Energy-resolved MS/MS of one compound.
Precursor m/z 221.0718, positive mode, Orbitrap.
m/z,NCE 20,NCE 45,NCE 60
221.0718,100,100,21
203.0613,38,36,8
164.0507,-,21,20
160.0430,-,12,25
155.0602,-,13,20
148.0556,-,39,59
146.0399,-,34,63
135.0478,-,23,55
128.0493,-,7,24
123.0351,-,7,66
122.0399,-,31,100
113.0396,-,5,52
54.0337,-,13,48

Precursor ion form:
[M+H]+
So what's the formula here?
C11H9FN2O2
Candidate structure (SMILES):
Cc1cn(-c2ccc(F)cc2)nc1C(=O)O
